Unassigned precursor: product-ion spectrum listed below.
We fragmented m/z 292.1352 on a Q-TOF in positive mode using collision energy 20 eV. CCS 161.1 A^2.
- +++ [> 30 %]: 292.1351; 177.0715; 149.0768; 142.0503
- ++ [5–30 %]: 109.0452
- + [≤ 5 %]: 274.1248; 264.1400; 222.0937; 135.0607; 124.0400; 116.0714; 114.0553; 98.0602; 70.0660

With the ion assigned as [M+H]+, the free molecule has mass 292.1352 - 1.0073 = 291.1279.
Got 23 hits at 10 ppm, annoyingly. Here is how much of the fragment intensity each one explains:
C16H18FNO3 +2.9 ppm, 98%
C10H19FN5O2P +6.5 ppm, 79%
C9H15F2N7O2 +8.2 ppm, 77%
Chosen: C16H18FNO3. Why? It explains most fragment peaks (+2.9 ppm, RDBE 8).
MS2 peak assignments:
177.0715 C11H10FO+, loss of C5H9NO2
149.0768 C10H10F+, loss of C6H9NO3
142.0503 C6H8NO3+, loss of C10H11F
109.0452 C7H6F+, loss of C9H13NO3; fluorobenzyl
98.0602 C5H8NO+, loss of C11H11FO2
Fragment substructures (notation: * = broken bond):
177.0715 *C(=O)C1(Cc2ccccc2F)CC1
149.0768 *C1(Cc2ccccc2F)CC1
142.0503 *C(=O)N1CCC(C(=O)O)C1
109.0452 *Cc1ccccc1F
Verdict: 1-{1-[(2-fluorophenyl)methyl]cyclopropanecarbonyl}pyrrolidine-3-carboxylic acid, formula C16H18FNO3, SMILES c1(F)ccccc1CC1(C(=O)N2CCC(C(=O)O)C2)CC1.
